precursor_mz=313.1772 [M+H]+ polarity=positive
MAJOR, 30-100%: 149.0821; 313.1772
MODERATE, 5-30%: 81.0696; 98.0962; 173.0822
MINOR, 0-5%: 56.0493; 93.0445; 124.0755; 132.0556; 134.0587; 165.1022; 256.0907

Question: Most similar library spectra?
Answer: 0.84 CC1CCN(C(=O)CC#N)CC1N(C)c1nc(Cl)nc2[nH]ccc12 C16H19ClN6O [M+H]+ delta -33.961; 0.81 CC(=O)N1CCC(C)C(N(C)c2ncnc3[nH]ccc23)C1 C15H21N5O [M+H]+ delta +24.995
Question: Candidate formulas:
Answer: C16H20N6O (+0.2 ppm), C18H23F3O (-0.6 ppm), C8H22ClFN10 (-0.7 ppm), C12H25FN2O6 (+0.8 ppm), C16H28N2S2 (+1.7 ppm); 15 CHNOPSFCl formulas within 5 ppm
Question: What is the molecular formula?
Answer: C16H20N6O
Question: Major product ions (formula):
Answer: 173.0822 C9H9N4+; 149.0821 C7H9N4+; 98.0962 C6H12N+
Question: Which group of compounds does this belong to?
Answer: Piperidines / N-acylpiperidines
Question: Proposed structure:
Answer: CC1CCN(C(=O)CC#N)CC1N(C)c1ncnc2[nH]ccc12
Question: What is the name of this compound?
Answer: Tofacitinib
Question: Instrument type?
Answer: Orbitrap ID-X
Question: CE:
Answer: stepped or merged NCE 20/45/60
